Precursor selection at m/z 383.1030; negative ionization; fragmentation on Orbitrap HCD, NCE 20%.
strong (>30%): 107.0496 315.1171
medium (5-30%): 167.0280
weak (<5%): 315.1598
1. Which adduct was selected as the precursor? [M+Cl]-
2. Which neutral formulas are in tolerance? C18H16N6O2 (+0.4 ppm), C11H21F4N4O2P (-0.7 ppm), C14H21FN2O7 (+0.9 ppm), C23H21FS (-3.5 ppm), C13H16F4N6O (+4.1 ppm); 44 CHNOPSFCl formulas within 5 ppm
3. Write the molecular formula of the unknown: C18H16N6O2
4. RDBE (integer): 14
5. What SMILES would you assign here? CC(NC(=O)c1ccccc1)c1nc(-c2ccc3c(c2)nnn3C)no1
6. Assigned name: N-{1-[3-(1-methyl-1H-1,2,3-benzotriazol-5-yl)-1,2,4-oxadiazol-5-yl]ethyl}benzamide
